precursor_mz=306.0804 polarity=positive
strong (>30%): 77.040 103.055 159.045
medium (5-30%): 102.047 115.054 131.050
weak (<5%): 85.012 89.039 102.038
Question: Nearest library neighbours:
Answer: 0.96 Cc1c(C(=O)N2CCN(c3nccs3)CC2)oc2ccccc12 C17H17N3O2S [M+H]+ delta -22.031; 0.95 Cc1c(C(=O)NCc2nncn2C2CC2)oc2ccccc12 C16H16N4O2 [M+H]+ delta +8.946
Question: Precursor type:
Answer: [M+H]+
Question: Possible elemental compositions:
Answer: C9H21Cl2N3O2S (-0.1 ppm), C16H11N5S (-1.3 ppm), C15H15NO4S (+3.1 ppm), C10H13F2N5O2S (-8.8 ppm); 52 CHNOPSFCl formulas within 10 ppm
Question: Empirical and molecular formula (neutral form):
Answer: C15H15NO4S
Question: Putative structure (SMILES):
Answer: Cc1c(C(=O)NC2(C(=O)O)CCSC2)oc2ccccc12
Question: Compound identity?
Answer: 3-(3-methyl-1-benzofuran-2-amido)thiolane-3-carboxylic acid
Question: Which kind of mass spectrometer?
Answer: Bruker timsTOF Pro 2
Question: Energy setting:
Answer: 60 eV
